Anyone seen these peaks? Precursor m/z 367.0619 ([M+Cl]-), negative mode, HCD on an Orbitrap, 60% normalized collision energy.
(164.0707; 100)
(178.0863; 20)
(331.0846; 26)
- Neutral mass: 332.0928
- Suggest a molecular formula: C17H17ClN2O3
- Peak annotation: 331.0846 C17H16ClN2O3-
- Enter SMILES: O=C(CN1C(=O)C2C3CCC(C3)C2C1=O)Nc1cccc(Cl)c1
